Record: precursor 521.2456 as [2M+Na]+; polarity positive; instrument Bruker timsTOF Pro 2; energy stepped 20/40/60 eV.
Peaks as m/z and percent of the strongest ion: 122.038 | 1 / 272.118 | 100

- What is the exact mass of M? 249.1277
- PRECURSOR_FORMULA: C26H32F2N6NaO2+
- Empirical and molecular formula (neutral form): C13H16FN3O
- What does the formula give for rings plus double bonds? 7
- What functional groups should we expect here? alcohol; benzene ring; aryl fluoride
- SMILES: C(C)(O)(CC)Cc1cn(-c2ccccc2F)nn1
- Identified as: 1-[1-(2-fluorophenyl)-1H-1,2,3-triazol-4-yl]-2-methylbutan-2-ol
